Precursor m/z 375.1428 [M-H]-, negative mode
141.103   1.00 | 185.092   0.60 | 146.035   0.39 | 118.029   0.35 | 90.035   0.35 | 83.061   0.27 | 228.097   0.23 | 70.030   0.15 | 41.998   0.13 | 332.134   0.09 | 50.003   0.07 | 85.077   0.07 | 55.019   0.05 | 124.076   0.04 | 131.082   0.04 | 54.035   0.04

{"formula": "C16H20N6O5", "diagnostic_ions": "41.998 = cyanate", "smiles": "NC(=O)NCCCC(NC(=O)CCn1nnc2ccccc2c1=O)C(=O)O", "instrument": "Orbitrap ID-X, MSn scans merged into one pseudo-MS2", "collision_energy": "stepped or merged NCE 20/30/40/60"}
